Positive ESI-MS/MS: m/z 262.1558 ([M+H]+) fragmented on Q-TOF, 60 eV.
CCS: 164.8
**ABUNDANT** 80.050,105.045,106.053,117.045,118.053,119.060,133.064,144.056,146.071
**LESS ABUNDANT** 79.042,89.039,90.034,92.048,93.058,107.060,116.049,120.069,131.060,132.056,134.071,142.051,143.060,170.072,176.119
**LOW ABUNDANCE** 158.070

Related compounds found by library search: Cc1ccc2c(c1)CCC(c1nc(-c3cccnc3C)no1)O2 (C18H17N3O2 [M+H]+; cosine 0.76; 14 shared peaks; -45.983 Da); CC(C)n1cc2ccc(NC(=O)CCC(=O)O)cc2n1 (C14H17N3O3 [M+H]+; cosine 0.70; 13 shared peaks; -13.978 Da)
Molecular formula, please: C14H19N3O2
Give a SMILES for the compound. CCCNc1ccc(C#N)cc1NC(=O)C(C)OC
